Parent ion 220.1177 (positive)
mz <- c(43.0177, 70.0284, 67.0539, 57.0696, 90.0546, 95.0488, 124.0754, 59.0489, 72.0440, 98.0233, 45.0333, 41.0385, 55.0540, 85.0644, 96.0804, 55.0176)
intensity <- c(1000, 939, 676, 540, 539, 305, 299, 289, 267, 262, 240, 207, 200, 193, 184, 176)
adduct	[M+H]+
formula	C9H17NO5
class	Organic oxygen compounds > Organooxygen compounds > Alcohols and polyols
np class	Amino acids and Peptides > Small peptides > Dipeptides
groups	carboxylic acid; amide; alcohol
smiles	C(O)(C(=O)NCCC(=O)O)C(C)(C)CO
name	pantothenic acid
reported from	Caenorhabditis elegans
instrument	Orbitrap ID-X
collision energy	60% (normalized)
